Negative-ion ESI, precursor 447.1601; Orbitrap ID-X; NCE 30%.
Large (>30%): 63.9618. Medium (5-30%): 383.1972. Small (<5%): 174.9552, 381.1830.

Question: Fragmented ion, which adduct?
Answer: [M-H]-
Question: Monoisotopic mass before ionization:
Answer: 448.1668
Question: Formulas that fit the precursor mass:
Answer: C22H28N2O6S (+1.3 ppm), C23H30ClN2O3P (-2.0 ppm), C17H26ClF5N4O2 (+2.1 ppm); 117 CHNOPSFCl formulas within 5 ppm
Question: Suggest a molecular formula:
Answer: C22H28N2O6S
Question: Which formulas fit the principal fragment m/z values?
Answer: 383.1972 C22H27N2O4-; 381.1830 C22H25N2O4-; 63.9618 O2S-
Question: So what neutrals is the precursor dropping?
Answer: O2S (sulfur dioxide) to 383.1972
Question: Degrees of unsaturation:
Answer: 10
Question: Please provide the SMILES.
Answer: c1(OCC)c(OCC)cc(C(=O)Nc2ccc(N3CCCS3(=O)=O)cc2)cc1OCC
